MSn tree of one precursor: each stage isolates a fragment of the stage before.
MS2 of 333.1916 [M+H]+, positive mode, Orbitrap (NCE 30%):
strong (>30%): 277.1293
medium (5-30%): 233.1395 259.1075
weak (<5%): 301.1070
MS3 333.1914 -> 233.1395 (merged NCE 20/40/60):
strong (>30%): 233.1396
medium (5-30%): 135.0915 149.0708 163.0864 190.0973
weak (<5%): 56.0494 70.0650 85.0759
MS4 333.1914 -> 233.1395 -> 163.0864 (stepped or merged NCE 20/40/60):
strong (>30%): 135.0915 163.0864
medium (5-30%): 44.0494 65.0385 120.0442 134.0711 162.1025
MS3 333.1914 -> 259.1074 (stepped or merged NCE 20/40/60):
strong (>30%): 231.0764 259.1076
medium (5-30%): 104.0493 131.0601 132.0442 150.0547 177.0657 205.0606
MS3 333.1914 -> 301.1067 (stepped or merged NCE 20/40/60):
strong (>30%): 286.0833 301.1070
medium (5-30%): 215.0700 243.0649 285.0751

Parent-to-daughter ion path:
C17H25N4O3+ -(C5H8O2)-> C12H17N4O+
Give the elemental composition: C17H24N4O3
Resolved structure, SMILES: CC1CC(=O)c2ncnc(N3CCN(C(=O)OC(C)(C)C)CC3)c21
